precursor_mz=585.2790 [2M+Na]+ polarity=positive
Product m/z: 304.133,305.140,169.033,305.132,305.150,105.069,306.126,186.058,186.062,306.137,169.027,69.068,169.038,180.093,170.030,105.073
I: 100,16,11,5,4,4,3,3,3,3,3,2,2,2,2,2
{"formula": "C15H23NO2S", "precursor_ion": "C30H46N2NaO4S2+", "fragments": "186.058 C8H12NO2S+, 169.033 C8H9O2S+, 105.069 C8H9+", "smiles": "Cc1ccc(S(=O)(=O)NC2CCCCCC2)cc1C", "instrument": "Bruker timsTOF Pro 2", "collision_energy": "60 eV", "ccs": "258.6"}
